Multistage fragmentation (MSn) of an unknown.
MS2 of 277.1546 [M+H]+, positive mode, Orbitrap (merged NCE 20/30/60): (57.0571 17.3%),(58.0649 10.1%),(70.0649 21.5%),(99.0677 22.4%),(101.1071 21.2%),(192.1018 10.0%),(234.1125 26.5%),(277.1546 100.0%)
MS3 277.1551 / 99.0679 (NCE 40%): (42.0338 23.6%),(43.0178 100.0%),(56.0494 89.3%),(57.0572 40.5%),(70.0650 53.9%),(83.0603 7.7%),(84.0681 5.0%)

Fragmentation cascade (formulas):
C15H21N2O3+, minus C10H12NO2 gives C5H9NO+
Write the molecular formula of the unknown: C15H20N2O3. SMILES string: CC(=O)c1ccc(OCC(=O)N2CCN(C)CC2)cc1.
